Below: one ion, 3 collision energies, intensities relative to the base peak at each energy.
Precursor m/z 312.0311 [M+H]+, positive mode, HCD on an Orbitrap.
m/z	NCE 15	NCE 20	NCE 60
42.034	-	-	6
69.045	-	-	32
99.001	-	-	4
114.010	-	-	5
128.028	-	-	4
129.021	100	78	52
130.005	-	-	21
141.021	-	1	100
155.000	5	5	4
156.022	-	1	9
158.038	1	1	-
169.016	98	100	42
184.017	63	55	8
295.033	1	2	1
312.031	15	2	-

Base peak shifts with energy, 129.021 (C5H6ClN2+) first, then 141.021 (C6H6ClN2+) at the top of the ramp.
fragments	184.017 C6H6N3O2S+; 169.016 C7H6ClN2O+; 141.021 C6H6ClN2+; 129.021 C5H6ClN2+
formula	C11H10ClN5O2S
smiles	c1cc(Cl)cnc1NC(=O)CSc1nc(=O)c(C)n[nH]1
